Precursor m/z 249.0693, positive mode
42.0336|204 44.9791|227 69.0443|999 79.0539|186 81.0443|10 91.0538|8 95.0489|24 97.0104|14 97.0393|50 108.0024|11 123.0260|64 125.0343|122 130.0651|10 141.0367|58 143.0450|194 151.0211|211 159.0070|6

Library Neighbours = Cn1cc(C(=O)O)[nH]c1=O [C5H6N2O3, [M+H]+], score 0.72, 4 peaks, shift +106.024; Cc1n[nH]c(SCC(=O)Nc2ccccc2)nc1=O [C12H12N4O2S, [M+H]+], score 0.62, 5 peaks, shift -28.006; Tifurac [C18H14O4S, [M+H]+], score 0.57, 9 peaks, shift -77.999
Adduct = [M+H]+
Neutral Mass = 248.0619
Candidate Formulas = C6H11F3N2O5 (+0.1 ppm), C12H12N2O2S (+0.3 ppm), C9H13FN2O3S (-4.3 ppm); 14 CHNOPSFCl formulas within 5 ppm
Formula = C12H12N2O2S
Fragments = 151.0211 C8H7OS+, 69.0443 C3H5N2+, 44.9791 CHS+
Smiles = CSc1ccc(C(=O)c2[nH]c(=O)[nH]c2C)cc1
Name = Enoximone
Instrument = Orbitrap ID-X
Collision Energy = NCE 60
